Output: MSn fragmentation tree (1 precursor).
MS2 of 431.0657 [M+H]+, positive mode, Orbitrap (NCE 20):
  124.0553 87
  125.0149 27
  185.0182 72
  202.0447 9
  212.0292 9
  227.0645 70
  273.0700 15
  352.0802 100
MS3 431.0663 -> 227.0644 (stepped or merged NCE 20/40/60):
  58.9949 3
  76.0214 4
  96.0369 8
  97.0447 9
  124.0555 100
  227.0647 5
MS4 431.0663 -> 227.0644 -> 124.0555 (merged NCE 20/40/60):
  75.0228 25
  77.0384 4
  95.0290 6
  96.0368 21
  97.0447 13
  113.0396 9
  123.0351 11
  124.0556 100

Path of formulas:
C18H21ClFN2O3S2+ -(C8H9ClO2S)-> C10H12FN2OS+ -(C3H5NOS)-> C7H7FN+
{"formula": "C18H20ClFN2O3S2", "smiles": "CS(=O)(=O)N(CC(=O)NCCSCc1cccc(Cl)c1)c1ccc(F)cc1"}
